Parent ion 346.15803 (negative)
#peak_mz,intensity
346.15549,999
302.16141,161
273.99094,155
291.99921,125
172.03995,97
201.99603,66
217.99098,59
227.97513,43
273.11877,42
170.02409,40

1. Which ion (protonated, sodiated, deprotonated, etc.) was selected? [M-H]-
2. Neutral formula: C18H22FN3O3
3. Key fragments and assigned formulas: 201.99603 C10HFNO3-
4. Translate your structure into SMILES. CCn1cc(C(=O)O)c(=O)c2c(N)c(F)c(NC3CCCCC3)cc21
5. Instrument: Orbitrap ID-X
6. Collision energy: NCE 20
